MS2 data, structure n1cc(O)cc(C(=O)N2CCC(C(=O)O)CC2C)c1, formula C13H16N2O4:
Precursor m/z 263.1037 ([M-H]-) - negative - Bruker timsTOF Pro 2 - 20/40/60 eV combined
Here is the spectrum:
93.0221 15 C5H3NO-
94.0300 10 C5H4NO-
163.0512 4 C8H7N2O2-
217.0988 3 C12H13N2O2-
219.1143 80 C12H15N2O2-
263.1042 100 C13H15N2O4-
Collision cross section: 163.6
